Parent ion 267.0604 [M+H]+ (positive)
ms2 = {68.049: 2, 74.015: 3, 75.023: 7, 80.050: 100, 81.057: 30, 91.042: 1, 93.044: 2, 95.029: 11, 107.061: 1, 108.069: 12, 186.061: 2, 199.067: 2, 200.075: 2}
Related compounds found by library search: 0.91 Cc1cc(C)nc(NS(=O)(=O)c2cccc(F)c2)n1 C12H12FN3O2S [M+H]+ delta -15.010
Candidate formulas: C12H11FN2O2S (+2.2 ppm), C10H13F2O4P (+4.4 ppm), C14H12ClFO2 (+8.0 ppm); 38 CHNOPSFCl formulas within 10 ppm
Formula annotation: C12H11FN2O2S
Deduced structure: Cc1ccc(NS(=O)(=O)c2ccc(F)cc2)cn1
Instrument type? Bruker timsTOF Pro 2
Which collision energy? 60 eV
Collision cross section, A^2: 155.4
